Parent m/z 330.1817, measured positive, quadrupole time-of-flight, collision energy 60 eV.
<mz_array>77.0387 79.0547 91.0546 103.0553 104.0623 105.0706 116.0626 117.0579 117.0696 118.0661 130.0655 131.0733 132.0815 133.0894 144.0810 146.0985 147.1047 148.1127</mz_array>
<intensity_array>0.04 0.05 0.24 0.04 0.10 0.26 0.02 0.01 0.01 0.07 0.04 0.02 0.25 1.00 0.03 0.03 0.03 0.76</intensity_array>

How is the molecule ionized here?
[M+H]+
Monoisotopic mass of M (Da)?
329.1739
Which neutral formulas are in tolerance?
C11H23N9OS (-0.6 ppm), C18H23N3O3 (+1.5 ppm), C18H26ClF2N (+6.8 ppm); 35 CHNOPSFCl formulas within 10 ppm
Best-fit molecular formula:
C18H23N3O3
Key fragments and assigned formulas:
148.1127 C10H14N+, 133.0894 C9H11N+, 132.0815 C9H10N+, 118.0661 C8H8N+, 105.0706 C8H9+, 104.0623 C8H8+, 91.0546 C7H7+, 79.0547 C6H7+
Which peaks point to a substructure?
91.0546 = benzyl/tropylium; 77.0387 = phenyl
Structural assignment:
C1(c2cc(CO)on2)CN(C(=O)C(Cc2ccccc2)N(C)C)C1
